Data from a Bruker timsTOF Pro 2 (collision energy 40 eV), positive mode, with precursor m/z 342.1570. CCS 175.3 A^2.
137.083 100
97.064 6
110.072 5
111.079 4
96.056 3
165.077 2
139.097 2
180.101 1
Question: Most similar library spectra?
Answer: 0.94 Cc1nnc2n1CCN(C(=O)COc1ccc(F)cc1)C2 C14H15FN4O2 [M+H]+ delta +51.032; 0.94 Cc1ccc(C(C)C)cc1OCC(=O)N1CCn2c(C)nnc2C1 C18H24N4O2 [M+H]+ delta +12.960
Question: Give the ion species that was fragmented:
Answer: [M+H]+
Question: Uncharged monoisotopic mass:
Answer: 341.1488
Question: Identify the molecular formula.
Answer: C17H19N5O3
Question: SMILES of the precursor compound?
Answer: CCOc1cc(C#N)ccc1OCC(=O)N1CCn2c(C)nnc2C1
Question: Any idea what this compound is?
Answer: 3-ethoxy-4-(2-{3-methyl-5H,6H,7H,8H-[1,2,4]triazolo[4,3-a]pyrazin-7-yl}-2-oxoethoxy)benzonitrile
